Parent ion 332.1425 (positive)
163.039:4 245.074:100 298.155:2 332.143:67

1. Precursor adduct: [M+H]+
2. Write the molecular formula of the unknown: C17H21N3O2S
3. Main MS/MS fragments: 245.074 C13H13N2OS+
4. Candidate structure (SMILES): Cc1c(CC(=S)N2CCOCC2)c(=O)n(-c2ccccc2)n1C
5. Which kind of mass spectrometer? Orbitrap ID-X
6. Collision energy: NCE 20
